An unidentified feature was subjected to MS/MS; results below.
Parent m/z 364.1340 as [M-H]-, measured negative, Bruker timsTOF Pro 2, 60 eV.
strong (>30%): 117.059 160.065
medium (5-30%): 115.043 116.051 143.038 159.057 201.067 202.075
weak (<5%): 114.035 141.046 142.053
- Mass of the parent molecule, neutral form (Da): 365.1409
- Major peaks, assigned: 160.065 C9H8N2O-, 117.059 C8H7N-, 116.051 C8H6N-
- Molecular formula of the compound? C17H23N3O4S
- Molecular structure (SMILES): CC1CCN(S(=O)(=O)Nc2ccc(C3CC(=O)NC(=O)C3)cc2)CC1
